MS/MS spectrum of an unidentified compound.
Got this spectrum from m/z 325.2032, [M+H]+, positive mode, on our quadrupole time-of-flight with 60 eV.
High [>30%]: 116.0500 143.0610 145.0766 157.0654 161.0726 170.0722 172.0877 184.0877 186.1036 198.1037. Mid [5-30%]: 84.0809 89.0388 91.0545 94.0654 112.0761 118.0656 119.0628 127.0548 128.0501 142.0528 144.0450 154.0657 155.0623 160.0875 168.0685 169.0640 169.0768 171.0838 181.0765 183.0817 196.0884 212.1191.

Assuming [M+H]+, what neutral mass results? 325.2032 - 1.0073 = 324.1959 Da.
Note: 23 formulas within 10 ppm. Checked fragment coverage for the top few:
C16H25FN4O2 -0.7 ppm, 34%
C17H29N2O2P -2.3 ppm, 49%
C19H24N4O +2.8 ppm, 95%
C9H22F2N10O +4.0 ppm, 47%
C12H21FN10 +7.6 ppm, 53%
We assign C19H24N4O, which fits the MS/MS peaks best (+2.8 ppm; RDBE = 10).
Candidate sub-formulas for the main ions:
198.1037 C12H12N3+, loss of C7H13NO
172.0877 C10H10N3+, loss of C9H15NO
170.0722 C10H8N3+, loss of C9H17NO
145.0766 C9H9N2+, loss of C10H16N2O
143.0610 C9H7N2+, loss of C10H18N2O
Rough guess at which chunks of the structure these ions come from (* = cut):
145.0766 *c1ncnc2cccc(C)c12
143.0610 *c1ncnc2cccc(C)c12
Spectrum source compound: Cc1cccc2ncnc(N3CCCC(C(=O)NCC4CC4)C3)c12, C19H24N4O.
